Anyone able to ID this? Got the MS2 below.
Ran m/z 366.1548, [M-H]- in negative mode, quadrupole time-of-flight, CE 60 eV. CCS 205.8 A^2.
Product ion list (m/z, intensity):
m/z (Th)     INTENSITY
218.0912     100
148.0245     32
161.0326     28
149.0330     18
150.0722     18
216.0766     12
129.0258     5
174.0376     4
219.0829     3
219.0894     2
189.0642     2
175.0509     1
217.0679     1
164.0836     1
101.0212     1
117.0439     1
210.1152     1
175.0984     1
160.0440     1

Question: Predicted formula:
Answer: C17H20F3N5O
Question: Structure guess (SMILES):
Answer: O=C(C1CCc2[nH]ncc2C1)N1CCCC(c2cc(C(F)(F)F)[nH]n2)C1
